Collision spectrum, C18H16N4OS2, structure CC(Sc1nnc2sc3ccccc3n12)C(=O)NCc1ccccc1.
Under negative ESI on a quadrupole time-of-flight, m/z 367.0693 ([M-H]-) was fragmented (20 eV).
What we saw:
{"masses": [148.0092,174.0135,192.0496,205.9853,276.0148,367.0694], "heights": [4,21,15,62,73,100], "ann": ["","C8H4N3S-","C10H10NOS-","C8H4N3S2-","C11H8N4OS2-","C18H15N4OS2-"]}
Ion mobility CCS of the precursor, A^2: 190.9
